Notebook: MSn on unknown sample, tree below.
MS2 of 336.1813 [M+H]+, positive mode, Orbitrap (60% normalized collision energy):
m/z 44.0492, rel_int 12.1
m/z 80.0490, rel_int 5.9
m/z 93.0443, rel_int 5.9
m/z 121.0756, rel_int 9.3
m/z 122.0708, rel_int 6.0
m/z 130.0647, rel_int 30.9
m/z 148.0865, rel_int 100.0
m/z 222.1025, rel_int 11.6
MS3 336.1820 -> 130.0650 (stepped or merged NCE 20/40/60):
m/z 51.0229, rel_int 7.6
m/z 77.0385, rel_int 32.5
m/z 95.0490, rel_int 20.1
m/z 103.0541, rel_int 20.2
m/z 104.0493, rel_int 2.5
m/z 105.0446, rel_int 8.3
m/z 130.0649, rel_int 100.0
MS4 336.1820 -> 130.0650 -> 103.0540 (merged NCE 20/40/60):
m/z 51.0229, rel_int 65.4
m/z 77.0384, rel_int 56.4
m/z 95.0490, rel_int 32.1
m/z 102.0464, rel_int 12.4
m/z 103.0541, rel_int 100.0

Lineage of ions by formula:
C19H22N5O+ -(C10H14N4O)-> C9H8N+ -(CHN)-> C8H7+
Which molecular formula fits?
C19H21N5O
Elucidated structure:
Cc1ccc(N2CC(N(C)C(=O)Cc3c[nH]c4ccccc34)C2)nn1
